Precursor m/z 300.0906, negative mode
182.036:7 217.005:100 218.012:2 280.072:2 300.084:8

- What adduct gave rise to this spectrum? [M-H]-
- Possible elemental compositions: C16H16ClN3O (-1.0 ppm), C8H20ClN5O3S (+1.1 ppm), C8H18Cl2FN7 (-2.0 ppm), C11H16ClF4N3 (+3.3 ppm), C13H17ClFN3O2 (-4.8 ppm); 15 CHNOPSFCl formulas within 5 ppm
- Give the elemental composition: C16H16ClN3O
- 2D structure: N#Cc1nc(-c2ccccc2Cl)oc1NC1CCCCC1
- Library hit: 2-(2-chlorophenyl)-5-(cyclohexylamino)-1,3-oxazole-4-carbonitrile
- Which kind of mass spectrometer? Orbitrap ID-X
- Collision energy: NCE 30%
